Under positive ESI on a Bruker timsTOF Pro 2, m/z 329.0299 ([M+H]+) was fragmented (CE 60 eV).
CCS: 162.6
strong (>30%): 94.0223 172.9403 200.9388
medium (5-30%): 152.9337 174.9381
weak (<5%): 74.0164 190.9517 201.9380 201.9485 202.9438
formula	C13H14BrFN2O2
groups	amide, benzene ring, pyrrolidine, aryl fluoride, aryl bromide
smiles	CC1CN(C(=O)c2cccc(Br)c2F)CC1C(N)=O
